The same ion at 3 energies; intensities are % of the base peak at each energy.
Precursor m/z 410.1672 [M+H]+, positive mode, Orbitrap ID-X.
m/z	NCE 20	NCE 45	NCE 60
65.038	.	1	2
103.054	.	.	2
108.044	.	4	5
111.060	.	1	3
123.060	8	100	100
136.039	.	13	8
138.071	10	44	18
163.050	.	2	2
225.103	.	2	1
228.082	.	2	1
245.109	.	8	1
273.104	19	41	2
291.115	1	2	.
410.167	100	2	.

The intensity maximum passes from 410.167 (C23H22F2N3O2+) at low energy to 123.060 (C8H8F+) at high energy.
1. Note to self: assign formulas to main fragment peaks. 273.104 C15H14FN2O2+; 138.071 C8H9FN+; 136.039 C7H6NO2+; 123.060 C8H8F+
2. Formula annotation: C23H21F2N3O2
3. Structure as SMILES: Cc1cc(CNC(=O)c2cncc(C(=O)NCc3ccc(F)c(C)c3)c2)ccc1F
